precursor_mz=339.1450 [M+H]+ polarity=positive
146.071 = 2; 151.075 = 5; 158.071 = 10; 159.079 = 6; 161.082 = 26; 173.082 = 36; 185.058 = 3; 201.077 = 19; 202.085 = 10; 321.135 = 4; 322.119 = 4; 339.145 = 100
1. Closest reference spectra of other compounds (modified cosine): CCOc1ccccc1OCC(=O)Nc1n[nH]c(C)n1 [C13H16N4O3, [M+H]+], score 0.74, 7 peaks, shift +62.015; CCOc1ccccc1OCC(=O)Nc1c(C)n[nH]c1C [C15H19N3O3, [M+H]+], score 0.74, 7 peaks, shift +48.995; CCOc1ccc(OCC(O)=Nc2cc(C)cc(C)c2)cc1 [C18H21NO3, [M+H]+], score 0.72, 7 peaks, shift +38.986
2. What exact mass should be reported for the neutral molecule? 338.1379
3. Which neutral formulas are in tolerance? C18H18N4O3 (-0.5 ppm), C18H26O2S2 (+0.9 ppm), C10H22N6O5S (+1.4 ppm), C15H19FN4O4 (-3.9 ppm); 27 CHNOPSFCl formulas within 5 ppm
4. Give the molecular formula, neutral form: C18H18N4O3
5. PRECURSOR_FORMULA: C18H19N4O3+
6. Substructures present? amide, benzene ring
7. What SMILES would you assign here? c1cccc(OCC)c1OCC(=O)NN=C1N=C(N)c2ccccc21
8. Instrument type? Orbitrap ID-X
9. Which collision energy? NCE 20%
